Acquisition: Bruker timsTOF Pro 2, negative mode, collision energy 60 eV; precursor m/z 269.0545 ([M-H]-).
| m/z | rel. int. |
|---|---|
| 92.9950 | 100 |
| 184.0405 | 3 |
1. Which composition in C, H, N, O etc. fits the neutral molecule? C12H9F3N2O2
2. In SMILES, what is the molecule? Cc1nn(-c2ccccc2)c(C(F)(F)F)c1C(=O)O
